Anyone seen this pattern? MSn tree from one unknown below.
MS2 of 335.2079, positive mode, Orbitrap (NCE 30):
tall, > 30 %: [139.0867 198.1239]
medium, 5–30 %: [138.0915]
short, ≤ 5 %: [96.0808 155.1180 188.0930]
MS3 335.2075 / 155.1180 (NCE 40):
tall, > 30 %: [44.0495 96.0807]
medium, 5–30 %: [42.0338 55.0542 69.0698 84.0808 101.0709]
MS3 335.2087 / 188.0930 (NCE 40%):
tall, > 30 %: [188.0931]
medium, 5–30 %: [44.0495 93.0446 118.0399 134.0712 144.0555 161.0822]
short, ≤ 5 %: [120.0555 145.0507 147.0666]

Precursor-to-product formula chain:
C17H27N4O3+, minus C9H12N2O2 gives C8H15N2O+
C17H27N4O3+, minus C6H15N2O2 gives C11H12N2O+
adduct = [M+H]+
formula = C17H26N4O3
smiles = CNC(=O)CN1CCC(NC(=O)N2CCC(c3ccco3)C2)CC1
